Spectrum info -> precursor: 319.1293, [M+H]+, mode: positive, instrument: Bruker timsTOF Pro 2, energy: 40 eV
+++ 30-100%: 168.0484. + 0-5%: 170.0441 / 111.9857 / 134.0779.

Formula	C14H20F2N2O2S
Fragments	111.9857 C4H2NOS+
Smiles	CC(C)(C)c1nc(C(=O)N2CCC(F)(F)C(CO)C2)cs1
